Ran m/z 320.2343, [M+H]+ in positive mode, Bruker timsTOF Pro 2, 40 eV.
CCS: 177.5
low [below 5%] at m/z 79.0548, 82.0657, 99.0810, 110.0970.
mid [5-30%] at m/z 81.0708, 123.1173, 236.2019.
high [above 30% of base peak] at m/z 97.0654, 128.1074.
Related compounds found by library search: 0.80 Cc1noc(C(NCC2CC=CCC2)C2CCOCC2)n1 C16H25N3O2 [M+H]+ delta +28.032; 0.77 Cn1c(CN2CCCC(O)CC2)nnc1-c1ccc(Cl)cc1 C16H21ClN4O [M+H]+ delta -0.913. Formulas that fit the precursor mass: C11H29N9S (+1.1 ppm), C17H34ClNO2 (-2.5 ppm), C18H29N3O2 (+3.3 ppm); 10 CHNOPSFCl formulas within 10 ppm. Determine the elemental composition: C18H29N3O2. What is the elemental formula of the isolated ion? C18H30N3O2+. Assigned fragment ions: 236.2019 C15H26NO+; 128.1074 C7H14NO+; 97.0654 C6H9O+. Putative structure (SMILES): CC1=CCCC(C)C1CNC(c1nc(C)no1)C1CCOCC1.
